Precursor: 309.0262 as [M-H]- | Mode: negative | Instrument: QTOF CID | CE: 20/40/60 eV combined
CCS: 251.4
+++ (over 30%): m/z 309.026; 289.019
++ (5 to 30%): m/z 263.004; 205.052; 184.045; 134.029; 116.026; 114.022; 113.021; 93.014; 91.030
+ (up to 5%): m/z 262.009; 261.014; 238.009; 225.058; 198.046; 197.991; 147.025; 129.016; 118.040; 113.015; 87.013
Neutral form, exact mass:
310.0336
Which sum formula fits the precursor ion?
C12H7F2N4O2S-
Interpreted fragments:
289.019 C12H6FN4O2S-, 116.026 C6H2N3-, 113.021 C6H3F2-, 93.014 C6H2F-
Assign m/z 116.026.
C6H2N3-
Name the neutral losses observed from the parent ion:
FH (hydrogen fluoride) to 289.019
Formula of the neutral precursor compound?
C12H8F2N4O2S
Unsaturation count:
10
Which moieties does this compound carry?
aniline nitrogen; sulfonamide; benzene ring; pyridine; aryl fluoride
Assigned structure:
O=S(=O)(Nc1nc2ccccn2n1)c1c(F)cccc1F
